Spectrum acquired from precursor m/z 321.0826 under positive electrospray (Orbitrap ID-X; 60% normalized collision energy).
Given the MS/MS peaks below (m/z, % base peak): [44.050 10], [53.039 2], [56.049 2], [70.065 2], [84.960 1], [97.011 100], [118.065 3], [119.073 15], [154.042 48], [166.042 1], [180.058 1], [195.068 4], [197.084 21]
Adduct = [M+H]+
Fragments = 197.084 C10H14ClN2+, 154.042 C8H9ClN+, 97.011 C5H5S+
Formula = C16H17ClN2OS
Smiles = O=C(Cc1cccs1)N1CCN(c2cccc(Cl)c2)CC1
